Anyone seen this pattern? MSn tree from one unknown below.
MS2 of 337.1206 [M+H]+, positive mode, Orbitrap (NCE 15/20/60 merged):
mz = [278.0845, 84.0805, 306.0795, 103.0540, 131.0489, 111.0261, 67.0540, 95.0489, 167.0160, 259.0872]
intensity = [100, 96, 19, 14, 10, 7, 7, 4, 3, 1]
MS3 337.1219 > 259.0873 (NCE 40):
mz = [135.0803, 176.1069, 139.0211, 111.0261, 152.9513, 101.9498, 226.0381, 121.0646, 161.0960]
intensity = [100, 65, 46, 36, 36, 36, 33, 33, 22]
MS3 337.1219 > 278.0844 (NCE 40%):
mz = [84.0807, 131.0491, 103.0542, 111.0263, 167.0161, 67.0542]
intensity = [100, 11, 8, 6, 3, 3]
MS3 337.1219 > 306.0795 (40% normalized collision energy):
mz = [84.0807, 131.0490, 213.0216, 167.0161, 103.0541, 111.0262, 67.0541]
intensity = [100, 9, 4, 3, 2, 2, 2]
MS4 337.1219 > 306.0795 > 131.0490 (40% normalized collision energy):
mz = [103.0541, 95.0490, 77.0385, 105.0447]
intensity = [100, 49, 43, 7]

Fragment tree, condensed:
C16H21N2O4S+ -(C2H5NO)-> C14H16NO3S+
C16H21N2O4S+ -(CH5N)-> C15H16NO4S+ -(C6H9NO3S)-> C9H7O+
Question: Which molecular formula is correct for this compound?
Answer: C16H20N2O4S
Question: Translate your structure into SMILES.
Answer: CNC(=O)C1(NC(=O)C2Cc3ccccc3S2(=O)=O)CCCC1
